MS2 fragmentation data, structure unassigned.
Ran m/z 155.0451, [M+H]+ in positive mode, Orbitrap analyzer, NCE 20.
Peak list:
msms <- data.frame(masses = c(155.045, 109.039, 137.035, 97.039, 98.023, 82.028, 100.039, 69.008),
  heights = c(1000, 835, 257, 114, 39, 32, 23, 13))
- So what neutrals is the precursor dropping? H2O (water) to 137.035; CH2O2 (formic acid (or H2O + CO)) to 109.039
- Elemental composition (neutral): C6H6N2O3
- SMILES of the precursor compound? c1ccnc(=O)n1CC(=O)O
